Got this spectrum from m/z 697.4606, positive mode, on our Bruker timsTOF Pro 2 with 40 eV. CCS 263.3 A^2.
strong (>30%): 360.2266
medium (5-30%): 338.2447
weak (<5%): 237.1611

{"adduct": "[2M+Na]+", "formula": "C18H31N3O3", "fragments": "360.2266 C18H31N3NaO3+", "groups": "amide, urea, piperidine", "smiles": "CC1CCN(C(=O)C2CCN(C(=O)NCC3CCCO3)CC2)CC1"}
